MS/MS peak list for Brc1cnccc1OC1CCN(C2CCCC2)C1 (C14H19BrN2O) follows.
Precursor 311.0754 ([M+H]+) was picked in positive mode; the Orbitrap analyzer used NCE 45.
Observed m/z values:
# short [0-5%]
41.039
# medium [5-30%]
69.070; 173.955; 243.013; 311.075
# tall [30-100%]
70.065
